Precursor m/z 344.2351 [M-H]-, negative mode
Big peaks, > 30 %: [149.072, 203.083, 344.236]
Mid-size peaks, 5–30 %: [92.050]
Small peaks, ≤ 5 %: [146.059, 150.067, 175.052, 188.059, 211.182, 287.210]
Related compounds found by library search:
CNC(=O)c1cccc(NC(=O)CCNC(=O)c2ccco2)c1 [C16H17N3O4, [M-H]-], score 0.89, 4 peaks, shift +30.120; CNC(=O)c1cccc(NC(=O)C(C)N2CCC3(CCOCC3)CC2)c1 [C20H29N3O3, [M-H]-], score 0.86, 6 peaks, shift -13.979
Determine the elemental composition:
C20H31N3O2
What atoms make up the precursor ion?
C20H30N3O2-
Canonical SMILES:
CNC(=O)c1cccc(NC(=O)C(C)N2CCCC(C(C)C)CC2)c1
Instrument:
Bruker timsTOF Pro 2
CE:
40 eV
Collision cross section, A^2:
197.0
